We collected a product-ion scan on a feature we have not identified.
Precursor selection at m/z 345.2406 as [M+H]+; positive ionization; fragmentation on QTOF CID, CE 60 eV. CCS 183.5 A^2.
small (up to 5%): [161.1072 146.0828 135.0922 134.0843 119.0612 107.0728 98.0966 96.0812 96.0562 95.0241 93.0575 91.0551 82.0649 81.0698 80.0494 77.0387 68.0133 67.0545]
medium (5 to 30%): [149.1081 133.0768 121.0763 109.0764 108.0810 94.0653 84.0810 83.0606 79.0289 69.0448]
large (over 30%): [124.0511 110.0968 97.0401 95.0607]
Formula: C18H28N6O
Groups: tertiary amine, aniline nitrogen, piperidine, pyrazole
Smiles: c1(C2C(CNc3nccnc3OC(C)C)CCCN2C)ccnn1C
Name: N-{[(2R,3S)-1-methyl-2-(1-methyl-1H-pyrazol-5-yl)piperidin-3-yl]methyl}-3-(propan-2-yloxy)pyrazin-2-amine
